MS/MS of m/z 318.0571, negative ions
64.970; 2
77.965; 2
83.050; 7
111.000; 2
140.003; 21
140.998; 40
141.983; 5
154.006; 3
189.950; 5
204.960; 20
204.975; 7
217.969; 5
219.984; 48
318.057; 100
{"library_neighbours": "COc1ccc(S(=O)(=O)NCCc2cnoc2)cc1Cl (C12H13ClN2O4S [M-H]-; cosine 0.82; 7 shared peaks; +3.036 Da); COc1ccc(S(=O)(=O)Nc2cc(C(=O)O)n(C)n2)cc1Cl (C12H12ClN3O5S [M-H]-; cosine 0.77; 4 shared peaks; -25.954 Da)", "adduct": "[M-H]-", "neutral_mass": "319.0645", "formula": "C13H18ClNO4S", "fragments": "219.984 C7H7ClNO3S-; 217.969 C7H5ClNO3S-; 83.050 C5H7O-", "smiles": "COc1ccc(S(=O)(=O)NCCC(O)C2CC2)cc1Cl", "instrument": "Orbitrap ID-X", "collision_energy": "stepped or merged NCE 20/45/60"}
